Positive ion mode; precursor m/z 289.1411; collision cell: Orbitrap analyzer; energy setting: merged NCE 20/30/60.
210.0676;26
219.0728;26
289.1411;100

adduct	[M+Na]+
formula	C15H22O4
class	Benzene and substituted derivatives / Benzyl alcohols
np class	Polyketides > Aromatic polyketides > Simple aromatic polyketides
name	Zinniol
smiles	COc1c(C)c(OCC=C(C)C)cc(CO)c1CO
main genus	Alternaria
